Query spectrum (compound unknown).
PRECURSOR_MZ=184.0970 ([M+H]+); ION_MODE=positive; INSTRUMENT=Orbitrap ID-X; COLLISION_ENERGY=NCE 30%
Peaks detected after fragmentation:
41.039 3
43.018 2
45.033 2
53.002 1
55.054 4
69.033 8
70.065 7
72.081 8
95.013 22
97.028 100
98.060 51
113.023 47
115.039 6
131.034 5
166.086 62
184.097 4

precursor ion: C9H14NO3+
fragments: 166.086 C9H12NO2+, 113.023 C5H5O3+, 98.060 C5H8NO+, 97.028 C5H5O2+, 95.013 C5H3O2+, 72.081 C4H10N+, 70.065 C4H8N+, 69.033 C4H5O+
neutral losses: H2O (water) to 166.086; C4H9N (pyrrolidine) to 113.023
formula: C9H13NO3
groups: carboxylic acid; amide; pyrrolidine
smiles: O=C(O)C1(C(=O)N2CCCC2)CC1
